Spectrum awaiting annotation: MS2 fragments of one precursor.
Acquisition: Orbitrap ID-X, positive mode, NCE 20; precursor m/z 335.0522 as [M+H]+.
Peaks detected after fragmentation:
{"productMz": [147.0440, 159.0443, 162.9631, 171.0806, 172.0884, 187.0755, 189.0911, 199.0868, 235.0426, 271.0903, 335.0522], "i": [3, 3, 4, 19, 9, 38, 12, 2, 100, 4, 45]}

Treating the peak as [M+H]+ leaves a neutral of 335.0522 - 1.0073 = 334.0449 Da.
Considering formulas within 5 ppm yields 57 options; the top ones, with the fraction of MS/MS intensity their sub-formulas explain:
C7H16ClFN6O2S2 +0.2 ppm, 100%
C15H14N2O3S2 +1.0 ppm, 100%
C14H16ClFO4S +2.2 ppm, 99%
C12H15FN2O4S2 -2.4 ppm, 97%
C13H16FO5PS +2.7 ppm, 95%
Tied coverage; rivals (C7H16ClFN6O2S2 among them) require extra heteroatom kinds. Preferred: C15H14N2O3S2, +1.0 ppm, RDBE 10.
Sub-formulas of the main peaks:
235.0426 C12H11O3S+, loss of C3H4N2S
172.0884 C12H12O+, loss of C3H3N2O2S2
171.0806 C12H11O+, loss of C3H4N2O2S2
162.9631 C3H3N2O2S2+, loss of C12H12O
Observed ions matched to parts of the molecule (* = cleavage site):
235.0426 *S(=O)(=O)c1ccc(OCC)c2ccccc12
172.0884 *c1ccc(OCC)c2ccccc12
171.0806 *c1ccc(OCC)c2ccccc12
162.9631 *S(=O)(=O)Nc1nccs1
Hit: 4-ethoxy-N-(1,3-thiazol-2-yl)-1-naphthalenesulfonamide, C15H14N2O3S2, CCOc1ccc(S(=O)(=O)Nc2nccs2)c2ccccc12
